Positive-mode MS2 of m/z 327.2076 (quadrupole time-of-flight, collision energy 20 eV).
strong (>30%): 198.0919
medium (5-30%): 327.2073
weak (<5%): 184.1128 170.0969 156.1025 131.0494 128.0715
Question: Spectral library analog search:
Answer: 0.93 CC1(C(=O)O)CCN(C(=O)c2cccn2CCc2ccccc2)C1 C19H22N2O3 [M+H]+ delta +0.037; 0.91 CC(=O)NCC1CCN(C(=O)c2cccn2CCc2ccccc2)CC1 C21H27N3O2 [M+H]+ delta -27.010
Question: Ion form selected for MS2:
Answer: [M+H]+
Question: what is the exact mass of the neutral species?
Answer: 326.1994
Question: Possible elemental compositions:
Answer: C12H28ClFN6O (+1.9 ppm), C20H26N2O2 (+2.7 ppm), C14H28F2N2O4 (-4.3 ppm), C15H32FO4P (-5.8 ppm); 27 CHNOPSFCl formulas within 10 ppm
Question: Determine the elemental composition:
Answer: C20H26N2O2
Question: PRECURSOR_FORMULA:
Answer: C20H27N2O2+
Question: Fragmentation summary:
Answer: 198.0919 C13H12NO+
Question: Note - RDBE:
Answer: 9
Question: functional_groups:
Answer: amide; benzene ring; piperidine
Question: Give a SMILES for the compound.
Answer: O=C(c1cccn1CCc1ccccc1)N1CCC(OCC)CC1
Question: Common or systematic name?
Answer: 4-ethoxy-1-[1-(2-phenylethyl)-1H-pyrrole-2-carbonyl]piperidine
